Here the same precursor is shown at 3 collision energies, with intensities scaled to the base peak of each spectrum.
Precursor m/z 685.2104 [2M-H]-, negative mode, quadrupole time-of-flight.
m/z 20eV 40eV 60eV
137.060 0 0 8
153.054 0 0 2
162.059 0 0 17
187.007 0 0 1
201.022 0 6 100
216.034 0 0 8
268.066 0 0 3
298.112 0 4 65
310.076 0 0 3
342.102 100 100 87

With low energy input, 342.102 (C15H20NO6S-) is the prominent product ion; with high energy input, 201.022 (C8H9O4S-) is.
Formula: C15H21NO6S
Smiles: COc1cc(OC)cc(S(=O)(=O)N2CCC(C(=O)O)C(C)C2)c1
Name: 1-(3,5-dimethoxybenzenesulfonyl)-3-methylpiperidine-4-carboxylic acid
